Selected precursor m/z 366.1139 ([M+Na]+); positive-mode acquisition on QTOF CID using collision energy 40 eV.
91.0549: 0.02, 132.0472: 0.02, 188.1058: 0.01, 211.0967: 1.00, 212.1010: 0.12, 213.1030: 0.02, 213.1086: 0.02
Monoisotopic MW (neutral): 343.1242. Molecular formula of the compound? C19H21NO3S. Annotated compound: 2-methyl-N-[3-(phenylmethanesulfonylmethyl)phenyl]cyclopropane-1-carboxamide. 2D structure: CC1CC1C(=O)Nc1cccc(CS(=O)(=O)Cc2ccccc2)c1.
